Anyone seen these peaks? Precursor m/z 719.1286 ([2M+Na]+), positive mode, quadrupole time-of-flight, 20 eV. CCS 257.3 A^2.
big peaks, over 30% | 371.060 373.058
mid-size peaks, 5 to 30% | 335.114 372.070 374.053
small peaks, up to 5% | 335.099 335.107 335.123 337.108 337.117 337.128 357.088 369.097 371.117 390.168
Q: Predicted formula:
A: C17H17ClN2O2S
